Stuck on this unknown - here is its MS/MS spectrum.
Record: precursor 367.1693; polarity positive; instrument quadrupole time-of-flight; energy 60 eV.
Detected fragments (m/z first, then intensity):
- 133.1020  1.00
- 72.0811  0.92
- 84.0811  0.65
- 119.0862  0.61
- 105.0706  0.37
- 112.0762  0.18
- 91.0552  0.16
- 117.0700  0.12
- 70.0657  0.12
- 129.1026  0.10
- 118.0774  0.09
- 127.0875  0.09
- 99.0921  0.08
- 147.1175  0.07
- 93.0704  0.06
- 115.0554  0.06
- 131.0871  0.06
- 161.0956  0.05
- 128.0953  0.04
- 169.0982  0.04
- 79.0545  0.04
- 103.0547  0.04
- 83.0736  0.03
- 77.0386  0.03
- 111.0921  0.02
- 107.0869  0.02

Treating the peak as [M+H]+ leaves a neutral of 367.1693 - 1.0073 = 366.1620 Da.
formula_candidates=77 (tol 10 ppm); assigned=C18H26N2O4S; error=+1.9 ppm; rdbe=7
How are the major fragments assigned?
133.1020 C10H13+, loss of C8H14N2O4S
129.1026 C6H13N2O+, loss of C12H14O3S
119.0862 C9H11+, loss of C9H16N2O4S
118.0774 C9H10+, loss of C9H17N2O4S
117.0700 C9H9+, loss of C9H18N2O4S
112.0762 C6H10NO+, loss of C12H17NO3S
84.0811 C5H10N+, loss of C13H17NO4S
72.0811 C4H10N+, loss of C14H17NO4S
70.0657 C4H8N+, loss of C14H19NO4S; pyrrolinium (proline/pyrrolidine immonium)
The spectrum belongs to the C18H26N2O4S compound Cc1cc(C)c(C)c(S(=O)(=O)CC(=O)NCC(=O)N2CCCC2)c1C.
